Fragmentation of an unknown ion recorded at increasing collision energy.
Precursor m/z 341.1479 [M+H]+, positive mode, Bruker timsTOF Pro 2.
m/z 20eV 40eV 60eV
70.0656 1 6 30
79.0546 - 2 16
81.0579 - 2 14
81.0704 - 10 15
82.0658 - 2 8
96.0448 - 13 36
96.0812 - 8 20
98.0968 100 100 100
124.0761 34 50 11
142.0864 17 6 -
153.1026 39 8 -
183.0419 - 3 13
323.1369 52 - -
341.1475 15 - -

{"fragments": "323.1369 C17H18F3N2O+; 183.0419 C10H6F3+; 153.1026 C8H13N2O+; 142.0864 C7H12NO2+; 124.0761 C7H10NO+; 98.0968 C6H12N+; 96.0812 C6H10N+; 96.0448 C5H6NO+", "formula": "C17H19F3N2O2", "smiles": "N1(C(=O)NCC#Cc2cccc(C(F)(F)F)c2)CCCC(C)(O)C1"}
